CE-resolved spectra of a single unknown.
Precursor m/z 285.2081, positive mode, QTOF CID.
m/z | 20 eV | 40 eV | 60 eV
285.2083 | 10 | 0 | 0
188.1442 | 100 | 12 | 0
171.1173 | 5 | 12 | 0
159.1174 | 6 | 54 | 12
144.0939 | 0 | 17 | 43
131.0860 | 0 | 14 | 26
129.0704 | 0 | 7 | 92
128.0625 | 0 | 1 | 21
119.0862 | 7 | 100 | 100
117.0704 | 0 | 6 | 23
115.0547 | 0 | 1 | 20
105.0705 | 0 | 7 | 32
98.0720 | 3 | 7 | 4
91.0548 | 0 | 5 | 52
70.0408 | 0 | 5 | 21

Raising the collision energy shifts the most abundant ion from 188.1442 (C13H18N+) to 119.0862 (C9H11+).
{"adduct": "[M+H]+", "formula": "C17H24N4", "smiles": "CCn1ncnc1CN1CCCC1c1cc(C)ccc1C", "name": "5-{[2-(2,5-dimethylphenyl)pyrrolidin-1-yl]methyl}-1-ethyl-1H-1,2,4-triazole"}
